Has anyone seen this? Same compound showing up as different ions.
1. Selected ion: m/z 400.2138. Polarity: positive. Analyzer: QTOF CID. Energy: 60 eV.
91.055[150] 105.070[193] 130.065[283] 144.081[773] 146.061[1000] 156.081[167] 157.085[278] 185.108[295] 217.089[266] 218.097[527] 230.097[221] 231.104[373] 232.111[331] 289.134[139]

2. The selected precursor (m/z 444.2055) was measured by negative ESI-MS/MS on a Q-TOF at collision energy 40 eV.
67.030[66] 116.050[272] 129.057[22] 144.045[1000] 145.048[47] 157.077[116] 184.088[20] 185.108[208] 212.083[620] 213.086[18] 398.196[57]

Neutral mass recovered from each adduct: 399.2065 from 400.2138 as [M+H]+; 399.2073 from 444.2055 as [M+HCOO]-.
1. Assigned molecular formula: C24H25N5O
2. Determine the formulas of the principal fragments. from the [M+HCOO]- precursor, 212.083 C12H10N3O-; 185.108 C12H13N2-; 157.077 C10H9N2-; 144.045 C9H6NO-; 116.050 C8H6N-
3. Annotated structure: N1(C(=O)NCc2cccc(Cn3ccnc3)c2)CCCn2c(cc3ccccc32)C1
